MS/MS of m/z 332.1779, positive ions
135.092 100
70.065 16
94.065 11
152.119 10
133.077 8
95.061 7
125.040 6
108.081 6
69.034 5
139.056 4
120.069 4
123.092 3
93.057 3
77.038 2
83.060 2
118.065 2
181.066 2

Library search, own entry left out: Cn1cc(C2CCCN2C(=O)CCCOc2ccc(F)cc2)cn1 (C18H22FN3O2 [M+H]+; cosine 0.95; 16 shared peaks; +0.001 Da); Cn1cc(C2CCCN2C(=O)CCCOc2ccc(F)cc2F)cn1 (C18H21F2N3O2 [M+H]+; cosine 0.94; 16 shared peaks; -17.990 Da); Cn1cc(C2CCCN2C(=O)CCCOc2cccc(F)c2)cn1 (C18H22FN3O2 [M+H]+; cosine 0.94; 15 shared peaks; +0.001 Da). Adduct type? [M+H]+. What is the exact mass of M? 331.1696. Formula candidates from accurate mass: C18H22FN3O2 (+3.1 ppm), C12H24F3N3O4 (-3.8 ppm), C13H23ClFN7 (+5.7 ppm), C17H30ClNOS (-9.2 ppm); 36 CHNOPSFCl formulas within 10 ppm. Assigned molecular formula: C18H22FN3O2. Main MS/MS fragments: 135.092 C8H11N2+; 94.065 C6H8N+; 70.065 C4H8N+. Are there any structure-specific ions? 70.065 = pyrrolinium (proline/pyrrolidine immonium). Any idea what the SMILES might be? Cn1cc(C2CCCN2C(=O)CCCOc2ccccc2F)cn1. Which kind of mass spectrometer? Bruker timsTOF Pro 2. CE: 40 eV. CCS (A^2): 180.2.
